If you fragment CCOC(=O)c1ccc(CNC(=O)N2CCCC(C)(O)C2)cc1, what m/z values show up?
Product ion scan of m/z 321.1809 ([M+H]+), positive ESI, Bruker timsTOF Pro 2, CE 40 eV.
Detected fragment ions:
  (70.066 | 8)
  (81.071 | 3)
  (96.081 | 3)
  (98.097 | 100)
  (107.050 | 5)
  (135.045 | 9)
  (163.076 | 5)
